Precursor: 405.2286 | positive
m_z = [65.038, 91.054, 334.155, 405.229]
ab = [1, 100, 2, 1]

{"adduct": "[M+H]+", "neutral_mass": "404.2212", "formula": "C24H28N4O2", "precursor_ion": "C24H29N4O2+", "fragments": "91.054 C7H7+", "rdbe": "13", "smiles": "O=c1c2ccc(C(=O)NCC3CC3)cc2nc(N(CC)CC)n1Cc1ccccc1", "instrument": "Orbitrap ID-X", "collision_energy": "NCE 45"}
